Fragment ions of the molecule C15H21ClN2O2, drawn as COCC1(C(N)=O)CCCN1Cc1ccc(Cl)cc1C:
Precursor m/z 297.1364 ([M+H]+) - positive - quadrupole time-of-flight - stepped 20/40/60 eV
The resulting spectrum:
over 30%: 139.032 | 5 to 30%: 77.039, 103.055, 104.062, 252.115, 297.136 | up to 5%: 114.092
